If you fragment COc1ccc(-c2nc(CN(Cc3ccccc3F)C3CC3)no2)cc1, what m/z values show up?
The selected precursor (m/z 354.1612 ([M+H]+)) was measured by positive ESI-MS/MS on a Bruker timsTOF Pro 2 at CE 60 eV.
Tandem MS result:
abundant (above 30% of base peak): [109.045 [C7H6F+]]
less abundant (5-30%): [83.029]
